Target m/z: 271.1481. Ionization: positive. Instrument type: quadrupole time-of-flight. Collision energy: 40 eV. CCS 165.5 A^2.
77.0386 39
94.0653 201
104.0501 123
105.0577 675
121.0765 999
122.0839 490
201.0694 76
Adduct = [M+H]+
Formula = C13H22N2O2S
Smiles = CCC(CC)Nc1ccc(C)c(NS(C)(=O)=O)c1
Name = N-{2-methyl-5-[(pentan-3-yl)amino]phenyl}methanesulfonamide
